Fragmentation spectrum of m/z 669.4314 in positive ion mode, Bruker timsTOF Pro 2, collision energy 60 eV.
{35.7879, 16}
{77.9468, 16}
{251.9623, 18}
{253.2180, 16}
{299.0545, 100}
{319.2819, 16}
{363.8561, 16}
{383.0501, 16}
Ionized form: [2M+H]+. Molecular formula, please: C16H26N6O2.
